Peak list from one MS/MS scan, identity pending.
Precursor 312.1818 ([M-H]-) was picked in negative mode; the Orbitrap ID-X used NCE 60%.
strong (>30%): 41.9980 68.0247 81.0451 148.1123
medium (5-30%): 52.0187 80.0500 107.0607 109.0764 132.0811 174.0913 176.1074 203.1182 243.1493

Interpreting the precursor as [M-H]- gives M = 312.1818 + 1.0073, i.e. 313.1891 Da.
Exam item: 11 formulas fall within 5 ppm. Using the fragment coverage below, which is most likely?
C12H23F4N5 +0.4 ppm, 46%
C16H27NO5 +0.5 ppm, 50%
C17H23N5O -3.8 ppm, 100%
C17H28FNOS +4.8 ppm, 52%
Only C17H23N5O explains m/z 68.0247, assigning it to C2H2N3-; C17H28FNOS does not.
Highest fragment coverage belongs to C17H23N5O, which deviates by -3.8 ppm and has RDBE 9.
Reading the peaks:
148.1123 C10H14N-, loss of C7H8N4O
109.0764 C6H9N2-, loss of C11H13N3O
81.0451 C4H5N2-, loss of C13H17N3O
68.0247 C2H2N3-, loss of C15H20N2O
41.9980 CNO-, loss of C16H22N4; cyanate
The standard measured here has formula C17H23N5O and structure CC(C)(C)c1ccc(NC(=O)N2CC(Cn3ccnn3)C2)cc1.
